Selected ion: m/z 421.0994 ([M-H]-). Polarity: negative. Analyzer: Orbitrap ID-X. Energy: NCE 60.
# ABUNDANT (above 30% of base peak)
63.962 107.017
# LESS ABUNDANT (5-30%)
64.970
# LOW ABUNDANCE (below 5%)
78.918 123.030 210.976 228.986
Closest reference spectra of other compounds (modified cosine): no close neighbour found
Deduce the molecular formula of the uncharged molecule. C20H23ClN2O4S
Functional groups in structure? amide, methoxy, aniline nitrogen, sulfonamide, benzene ring, aryl chloride
Tentative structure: CCCS(=O)(=O)N1CCCc2cc(NC(=O)c3cc(Cl)ccc3OC)ccc21
